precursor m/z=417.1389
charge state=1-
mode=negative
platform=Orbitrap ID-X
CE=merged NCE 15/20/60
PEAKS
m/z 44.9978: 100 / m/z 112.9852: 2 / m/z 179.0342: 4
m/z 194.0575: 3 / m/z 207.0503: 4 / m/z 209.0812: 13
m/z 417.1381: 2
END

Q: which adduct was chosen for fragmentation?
[M+HCOO]-
What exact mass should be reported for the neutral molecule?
372.1420
Which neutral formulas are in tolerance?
C14H21F5N4S (0.0 ppm), C17H24O9 (-3.6 ppm), C13H20N6O7 (+3.6 ppm), C24H21ClN2 (+3.7 ppm); 53 CHNOPSFCl formulas within 5 ppm
Molecular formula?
C17H24O9
Anyone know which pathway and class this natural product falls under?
Terpenoids / Monoterpenoids
Name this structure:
Syringin
Molecular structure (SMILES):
COc1cc(C=CCO)cc(OC)c1OC1OC(CO)C(O)C(O)C1O
Biological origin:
Eleutherococcus senticosus, Viscum album, Magnolia obovata, Magnolia sieboldii and others
